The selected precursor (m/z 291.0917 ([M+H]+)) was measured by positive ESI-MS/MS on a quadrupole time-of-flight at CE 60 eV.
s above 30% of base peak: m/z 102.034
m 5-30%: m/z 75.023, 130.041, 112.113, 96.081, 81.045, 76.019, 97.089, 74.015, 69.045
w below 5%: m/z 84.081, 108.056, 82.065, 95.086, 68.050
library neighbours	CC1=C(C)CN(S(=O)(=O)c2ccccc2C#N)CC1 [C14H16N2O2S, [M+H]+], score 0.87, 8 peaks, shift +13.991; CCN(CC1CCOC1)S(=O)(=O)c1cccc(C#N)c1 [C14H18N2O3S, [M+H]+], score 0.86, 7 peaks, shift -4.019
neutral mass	290.0837
formula	C13H14N4O2S
precursor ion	C13H15N4O2S+
rdbe	9
smiles	CC(Cn1cccn1)NS(=O)(=O)c1cccc(C#N)c1
name	3-cyano-N-[1-(1H-pyrazol-1-yl)propan-2-yl]benzene-1-sulfonamide
